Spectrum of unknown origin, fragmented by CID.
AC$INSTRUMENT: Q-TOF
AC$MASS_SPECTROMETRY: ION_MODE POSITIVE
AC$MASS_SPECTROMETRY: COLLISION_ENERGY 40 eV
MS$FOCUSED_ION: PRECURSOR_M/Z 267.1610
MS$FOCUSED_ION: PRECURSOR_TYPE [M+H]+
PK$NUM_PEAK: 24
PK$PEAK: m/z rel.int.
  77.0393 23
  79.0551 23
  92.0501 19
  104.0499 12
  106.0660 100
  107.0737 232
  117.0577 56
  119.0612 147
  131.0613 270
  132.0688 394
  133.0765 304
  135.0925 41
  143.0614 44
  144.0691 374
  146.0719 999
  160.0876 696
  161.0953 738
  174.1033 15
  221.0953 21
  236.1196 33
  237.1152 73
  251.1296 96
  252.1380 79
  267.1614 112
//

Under [M+H]+, neutral M equals 267.1610 - 1.0073 = 266.1537 Da.
Against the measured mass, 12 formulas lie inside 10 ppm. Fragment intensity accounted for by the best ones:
C13H19FN4O -2.1 ppm, 97%
C16H18N4 +2.2 ppm, 100%
C8H22N6O2S +4.6 ppm, 6%
C15H23ClN2 -4.7 ppm, 30%
Fragments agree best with C16H18N4, which has 10 rings plus double bonds and a +2.2 ppm error.
Formulas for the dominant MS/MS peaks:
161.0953 C9H11N3+, loss of C7H8N
160.0876 C9H10N3+, loss of C7H9N
146.0719 C8H8N3+, loss of C8H11N
144.0691 C9H8N2+, loss of C7H11N2
132.0688 C8H8N2+, loss of C8H11N2
Compound: Cc1cccc(CN(C)c2nc3ccccc3n2C)n1; Formula: C16H18N4
